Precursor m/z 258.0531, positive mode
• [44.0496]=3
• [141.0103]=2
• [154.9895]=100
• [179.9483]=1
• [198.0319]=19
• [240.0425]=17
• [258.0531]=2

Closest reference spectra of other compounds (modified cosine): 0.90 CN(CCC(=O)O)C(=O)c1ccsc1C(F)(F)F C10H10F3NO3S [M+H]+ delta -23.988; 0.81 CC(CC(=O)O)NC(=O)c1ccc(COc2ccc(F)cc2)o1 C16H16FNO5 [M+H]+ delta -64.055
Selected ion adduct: [M+H]+
Candidate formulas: C11H12ClNO4 (+1.3 ppm), C7H13FNO6P (-2.4 ppm), C8H13ClFNO5 (-3.1 ppm), C9H11N3O4S (-4.7 ppm); 17 CHNOPSFCl formulas within 5 ppm
Give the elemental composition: C11H12ClNO4
Fragment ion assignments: 240.0425 C11H11ClNO3+, 198.0319 C9H9ClNO2+, 154.9895 C7H4ClO2+
What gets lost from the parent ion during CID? H2O (water) to 240.0425; C2H4O2 (acetic acid) to 198.0319
Degree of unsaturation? 6
Write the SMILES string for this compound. CN(CCC(=O)O)C(=O)c1cc(O)ccc1Cl
Which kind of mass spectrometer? Orbitrap ID-X
Energy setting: NCE 20
